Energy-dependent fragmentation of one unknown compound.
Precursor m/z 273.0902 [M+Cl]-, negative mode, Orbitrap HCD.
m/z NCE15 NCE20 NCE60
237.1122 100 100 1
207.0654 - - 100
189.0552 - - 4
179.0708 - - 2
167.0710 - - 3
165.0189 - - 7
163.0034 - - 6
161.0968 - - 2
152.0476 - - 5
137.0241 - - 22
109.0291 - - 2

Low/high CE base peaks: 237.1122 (C13H17O4-) / 207.0654 (C11H11O4-).
1. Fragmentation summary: 237.1122 C13H17O4-; 207.0654 C11H11O4-; 137.0241 C7H5O3-
2. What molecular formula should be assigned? C13H18O4
3. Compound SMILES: CCCC(=O)c1c(OC)cc(O)c(CC)c1O
4. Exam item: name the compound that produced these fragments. Deoxyphomalone
